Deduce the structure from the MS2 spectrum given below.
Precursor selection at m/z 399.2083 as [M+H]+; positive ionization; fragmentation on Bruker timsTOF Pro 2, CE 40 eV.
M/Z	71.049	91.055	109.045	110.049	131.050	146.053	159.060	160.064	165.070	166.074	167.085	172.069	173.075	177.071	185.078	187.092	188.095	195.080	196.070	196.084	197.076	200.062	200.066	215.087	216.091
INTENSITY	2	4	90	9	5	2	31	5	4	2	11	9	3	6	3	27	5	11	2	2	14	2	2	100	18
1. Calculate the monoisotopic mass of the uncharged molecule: 398.2006
2. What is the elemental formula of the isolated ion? C23H28FN2O3+
3. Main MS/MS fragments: 215.087 C14H12FO+, 187.092 C13H12F+, 109.045 C7H6F+
4. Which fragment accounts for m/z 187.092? C13H12F+
5. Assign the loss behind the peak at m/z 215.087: C9H16N2O2
6. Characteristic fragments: 109.045 = fluorobenzyl, 91.055 = benzyl/tropylium
7. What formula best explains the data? C23H27FN2O3
8. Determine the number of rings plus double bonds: 11
9. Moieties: lactam; secondary amine; benzene ring; aryl fluoride
10. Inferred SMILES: O=C1CCC(NCc2cccc(OCc3ccccc3F)c2)C(C2CCCO2)N1
